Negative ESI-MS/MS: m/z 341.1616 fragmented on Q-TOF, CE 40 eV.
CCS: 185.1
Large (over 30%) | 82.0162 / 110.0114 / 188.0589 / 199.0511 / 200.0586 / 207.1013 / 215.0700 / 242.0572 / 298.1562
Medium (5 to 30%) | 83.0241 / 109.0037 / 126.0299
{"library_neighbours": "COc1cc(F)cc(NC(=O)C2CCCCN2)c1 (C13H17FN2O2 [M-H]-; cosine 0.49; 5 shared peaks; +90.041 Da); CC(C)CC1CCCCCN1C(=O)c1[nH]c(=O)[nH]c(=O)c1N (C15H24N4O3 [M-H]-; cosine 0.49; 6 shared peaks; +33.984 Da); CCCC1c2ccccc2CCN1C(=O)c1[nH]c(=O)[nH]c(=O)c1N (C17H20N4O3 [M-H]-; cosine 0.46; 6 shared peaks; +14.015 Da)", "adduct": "[M-H]-", "neutral_mass": "342.1692", "candidate_formulas": "C18H22N4O3 (-0.9 ppm), C16H21F3N4O (+6.2 ppm), C14H26N6S2 (+8.3 ppm); 48 CHNOPSFCl formulas within 10 ppm", "formula": "C18H22N4O3", "fragments": "298.1562 C17H20N3O2-, 242.0572 C12H8N3O3-, 126.0299 C4H4N3O2-, 110.0114 C4H2N2O2-, 109.0037 C4HN2O2-, 83.0241 C3H3N2O-, 82.0162 C3H2N2O-", "groups": "amide; benzene ring; pyrimidine", "smiles": "[nH]1c(=O)[nH]c(C(=O)N(Cc2ccccc2)C2CCCCC2)c(N)c1=O"}
